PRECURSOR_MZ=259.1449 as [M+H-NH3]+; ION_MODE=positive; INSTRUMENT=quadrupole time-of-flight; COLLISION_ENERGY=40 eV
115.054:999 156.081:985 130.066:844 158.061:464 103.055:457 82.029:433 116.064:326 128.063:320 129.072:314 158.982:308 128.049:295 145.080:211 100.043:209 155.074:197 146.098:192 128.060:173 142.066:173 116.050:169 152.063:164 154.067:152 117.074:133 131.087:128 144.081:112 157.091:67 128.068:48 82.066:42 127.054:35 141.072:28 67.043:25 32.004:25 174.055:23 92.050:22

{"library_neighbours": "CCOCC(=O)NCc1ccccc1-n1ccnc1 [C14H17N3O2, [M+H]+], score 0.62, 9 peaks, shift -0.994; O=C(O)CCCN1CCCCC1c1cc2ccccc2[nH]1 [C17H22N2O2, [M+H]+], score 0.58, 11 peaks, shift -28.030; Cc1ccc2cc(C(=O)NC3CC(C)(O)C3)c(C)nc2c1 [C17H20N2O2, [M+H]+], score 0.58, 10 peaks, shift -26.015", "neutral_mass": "275.1634", "formula": "C15H21N3O2", "fragments": "158.061 C10H8NO+; 130.066 C9H8N+; 128.060 C5H8N2O2+; 128.049 C9H6N+; 116.064 C9H8+; 115.054 C9H7+; 103.055 C8H7+; 82.029 C4H4NO+", "groups": "primary amine; urea; benzene ring", "smiles": "CCOC1CN(C(=O)NC2Cc3ccccc3C2N)C1"}
